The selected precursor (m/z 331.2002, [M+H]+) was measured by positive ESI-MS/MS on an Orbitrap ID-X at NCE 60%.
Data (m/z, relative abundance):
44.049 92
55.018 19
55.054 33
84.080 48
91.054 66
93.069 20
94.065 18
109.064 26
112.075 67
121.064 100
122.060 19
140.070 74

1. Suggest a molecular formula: C19H26N2O3
2. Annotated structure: c1cccc(CC2CCCN2C(=O)C2CCN(C)C(=O)C2)c1OC
